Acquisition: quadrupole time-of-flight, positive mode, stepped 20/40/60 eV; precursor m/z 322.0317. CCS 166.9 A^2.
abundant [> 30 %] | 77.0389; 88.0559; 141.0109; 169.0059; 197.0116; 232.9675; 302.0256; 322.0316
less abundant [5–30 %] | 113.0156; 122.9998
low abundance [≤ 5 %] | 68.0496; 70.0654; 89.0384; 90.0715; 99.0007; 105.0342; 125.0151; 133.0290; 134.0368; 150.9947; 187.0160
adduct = [M+H]+
neutral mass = 321.0238
candidate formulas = C12H13ClFNO4S (+2.0 ppm), C18H5F2NO3 (+2.1 ppm), C13H11F4NS2 (-7.7 ppm), C7H11ClF3N5O2S (-9.3 ppm); 84 CHNOPSFCl formulas within 10 ppm
formula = C12H13ClFNO4S
fragments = 302.0256 C12H13ClNO4S+, 88.0559 C4H7FN+, 77.0389 C6H5+
diagnostic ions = 125.0151 = chlorobenzyl, 77.0389 = phenyl, 70.0654 = pyrrolinium (proline/pyrrolidine immonium)
smiles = Cc1c(Cl)cc(C(=O)O)cc1S(=O)(=O)N1CCC(F)C1
